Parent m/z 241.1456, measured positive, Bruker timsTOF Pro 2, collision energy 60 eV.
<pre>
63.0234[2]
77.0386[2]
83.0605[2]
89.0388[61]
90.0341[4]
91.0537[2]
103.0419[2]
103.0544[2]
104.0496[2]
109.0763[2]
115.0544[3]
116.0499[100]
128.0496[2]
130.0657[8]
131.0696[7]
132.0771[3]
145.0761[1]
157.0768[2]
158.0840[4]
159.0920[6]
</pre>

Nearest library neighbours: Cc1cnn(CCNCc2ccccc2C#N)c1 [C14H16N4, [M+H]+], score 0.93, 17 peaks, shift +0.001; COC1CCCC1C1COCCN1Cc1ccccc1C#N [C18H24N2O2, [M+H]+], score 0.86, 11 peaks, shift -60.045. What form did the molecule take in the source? [M+H-H2O]+. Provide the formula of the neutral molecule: C14H18N4O. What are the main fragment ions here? 159.0920 C10H11N2+; 158.0840 C10H10N2+; 130.0657 C9H8N+; 116.0499 C8H6N+; 115.0544 C9H7+; 90.0341 C6H4N+; 89.0388 C7H5+. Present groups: amide; aniline nitrogen; benzene ring; pyrazole. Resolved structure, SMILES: Cc1[nH]ncc1C(=O)NC(C)CNc1ccccc1.
